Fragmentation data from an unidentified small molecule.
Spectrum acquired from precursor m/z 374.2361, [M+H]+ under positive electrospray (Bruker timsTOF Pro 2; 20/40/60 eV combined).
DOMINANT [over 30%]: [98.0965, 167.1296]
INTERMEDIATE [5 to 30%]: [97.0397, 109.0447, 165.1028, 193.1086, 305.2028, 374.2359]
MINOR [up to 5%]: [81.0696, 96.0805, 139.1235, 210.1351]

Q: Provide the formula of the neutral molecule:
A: C20H28FN5O
Q: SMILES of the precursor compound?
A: CC(C)C(Cc1ccc(F)cc1)NC(=O)N1CCC(Cn2ccnn2)CC1
